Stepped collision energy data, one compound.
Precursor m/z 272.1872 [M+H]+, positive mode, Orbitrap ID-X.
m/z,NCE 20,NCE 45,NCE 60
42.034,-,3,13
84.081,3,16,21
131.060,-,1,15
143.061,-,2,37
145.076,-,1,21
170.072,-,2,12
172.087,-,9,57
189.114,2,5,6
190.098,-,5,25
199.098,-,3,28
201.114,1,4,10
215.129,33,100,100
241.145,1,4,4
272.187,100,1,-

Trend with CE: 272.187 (C15H22N5+) dominant early, 215.129 (C12H15N4+) dominant late.
{"formula": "C15H21N5", "smiles": "CN1CCN(c2nc(N(C)C)c3ccccc3n2)CC1"}
